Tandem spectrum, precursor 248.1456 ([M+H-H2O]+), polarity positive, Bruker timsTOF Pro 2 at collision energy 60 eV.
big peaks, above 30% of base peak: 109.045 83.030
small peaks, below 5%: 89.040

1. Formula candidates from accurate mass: C8H20FN7S (+1.5 ppm), C15H20FNO2 (+4.1 ppm), C15H23NOS (-4.3 ppm), C10H21ClFN5 (+7.3 ppm), C18H19NO (+8.4 ppm); 9 CHNOPSFCl formulas within 10 ppm
2. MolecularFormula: C15H20FNO2
3. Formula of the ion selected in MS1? C15H19FNO+
4. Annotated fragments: 109.045 C7H6F+
5. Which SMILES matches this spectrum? O=C(CC1(O)CCCCC1)NCc1ccc(F)cc1
